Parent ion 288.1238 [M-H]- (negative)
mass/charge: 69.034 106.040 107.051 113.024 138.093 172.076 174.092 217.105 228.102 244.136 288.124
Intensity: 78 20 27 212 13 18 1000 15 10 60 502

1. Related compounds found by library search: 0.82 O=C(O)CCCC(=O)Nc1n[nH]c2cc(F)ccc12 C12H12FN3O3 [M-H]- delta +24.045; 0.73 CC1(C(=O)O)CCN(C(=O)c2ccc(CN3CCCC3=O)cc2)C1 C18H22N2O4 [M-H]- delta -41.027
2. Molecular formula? C16H19NO4
3. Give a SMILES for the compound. CC(c1cc2ccccc2o1)N(C)C(=O)CCCC(=O)O
4. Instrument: Bruker timsTOF Pro 2
5. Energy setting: 20 eV
6. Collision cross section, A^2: 184.7
